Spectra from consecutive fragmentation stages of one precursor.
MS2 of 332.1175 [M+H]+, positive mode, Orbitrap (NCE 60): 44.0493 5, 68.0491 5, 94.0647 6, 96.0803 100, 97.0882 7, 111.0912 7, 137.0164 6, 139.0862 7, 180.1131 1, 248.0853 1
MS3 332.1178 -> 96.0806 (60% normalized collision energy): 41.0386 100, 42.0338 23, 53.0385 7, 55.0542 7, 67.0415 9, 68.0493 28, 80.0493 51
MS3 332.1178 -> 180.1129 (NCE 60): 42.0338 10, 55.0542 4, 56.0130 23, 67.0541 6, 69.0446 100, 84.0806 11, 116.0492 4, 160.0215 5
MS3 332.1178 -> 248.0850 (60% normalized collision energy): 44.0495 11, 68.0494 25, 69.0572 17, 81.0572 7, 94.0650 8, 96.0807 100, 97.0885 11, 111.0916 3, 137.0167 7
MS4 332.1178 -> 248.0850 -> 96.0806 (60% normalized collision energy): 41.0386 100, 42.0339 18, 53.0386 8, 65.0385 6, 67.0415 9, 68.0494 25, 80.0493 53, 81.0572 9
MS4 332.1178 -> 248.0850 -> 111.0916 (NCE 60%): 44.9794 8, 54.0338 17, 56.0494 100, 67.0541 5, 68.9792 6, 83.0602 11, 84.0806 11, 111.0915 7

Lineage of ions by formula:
C15H18N5O2S+ -(C9H8N4O2S)-> C6H10N+
C15H18N5O2S+ -(C6H4N2OS)-> C9H14N3O+
C15H18N5O2S+ -(C3H4N2O)-> C12H14N3OS+ -(C6H4N2OS)-> C6H10N+
C15H18N5O2S+ -(C3H4N2O)-> C12H14N3OS+ -(C6H3NOS)-> C6H11N2+
Question: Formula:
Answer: C15H17N5O2S
Question: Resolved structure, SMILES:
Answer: Cc1noc(C2CCCCN2Cc2nc(-c3cccs3)no2)n1
Question: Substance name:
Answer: 2-(3-METHYL-1,2,4-OXADIAZOL-5-YL)-1-{[3-(THIOPHEN-2-YL)-1,2,4-OXADIAZOL-5-YL]METHYL}PIPERIDINE
